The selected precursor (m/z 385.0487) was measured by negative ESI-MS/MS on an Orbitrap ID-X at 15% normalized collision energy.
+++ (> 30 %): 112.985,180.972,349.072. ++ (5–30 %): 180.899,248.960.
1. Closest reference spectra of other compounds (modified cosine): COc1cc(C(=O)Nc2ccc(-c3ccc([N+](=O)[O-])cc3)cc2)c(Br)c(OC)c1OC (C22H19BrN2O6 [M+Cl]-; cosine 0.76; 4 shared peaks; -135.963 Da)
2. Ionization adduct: [M+Cl]-
3. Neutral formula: C16H10F4N4O
4. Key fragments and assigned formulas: 349.072 C16H9F4N4O-
